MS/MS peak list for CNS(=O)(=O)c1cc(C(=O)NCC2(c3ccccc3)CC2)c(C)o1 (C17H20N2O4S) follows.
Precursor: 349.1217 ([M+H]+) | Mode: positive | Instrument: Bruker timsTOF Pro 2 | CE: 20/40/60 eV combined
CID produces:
- LOW, <5%: 109.0291; 219.0436
- MID, 5-30%: 91.0547; 97.0291; 131.0864; 204.0148; 349.1221
- HIGH, >30%: 202.0174
Ion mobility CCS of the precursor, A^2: 186.5
